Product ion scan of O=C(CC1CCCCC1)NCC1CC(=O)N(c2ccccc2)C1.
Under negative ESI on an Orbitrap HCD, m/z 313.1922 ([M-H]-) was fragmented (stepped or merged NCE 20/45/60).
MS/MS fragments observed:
* 41.9981|17
* 92.0502|10
* 132.0811|11
* 140.1074|42
* 189.1029|31
* 313.1931|100
